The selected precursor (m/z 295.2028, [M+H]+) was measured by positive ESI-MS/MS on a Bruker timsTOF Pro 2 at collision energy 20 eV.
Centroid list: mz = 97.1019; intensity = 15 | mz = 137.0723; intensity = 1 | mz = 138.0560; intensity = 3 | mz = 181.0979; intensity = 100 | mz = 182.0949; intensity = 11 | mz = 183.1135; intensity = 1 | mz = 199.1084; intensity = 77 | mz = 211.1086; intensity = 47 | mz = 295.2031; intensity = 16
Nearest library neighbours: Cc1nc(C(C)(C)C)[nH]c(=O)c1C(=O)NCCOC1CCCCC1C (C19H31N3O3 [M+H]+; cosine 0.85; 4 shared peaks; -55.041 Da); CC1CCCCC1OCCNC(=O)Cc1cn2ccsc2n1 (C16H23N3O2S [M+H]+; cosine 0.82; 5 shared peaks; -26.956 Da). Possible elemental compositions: C16H26N2O3 (+4.0 ppm), C14H23FN6 (-4.4 ppm), C16H26F4 (-5.2 ppm); 15 CHNOPSFCl formulas within 10 ppm. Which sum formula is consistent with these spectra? C16H26N2O3. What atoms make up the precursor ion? C16H27N2O3+. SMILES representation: CC(C)c1cc(C(=O)N2CCOC(C(C)(C)C)CC2)no1. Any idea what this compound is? 7-tert-butyl-4-[5-(propan-2-yl)-1,2-oxazole-3-carbonyl]-1,4-oxazepane.
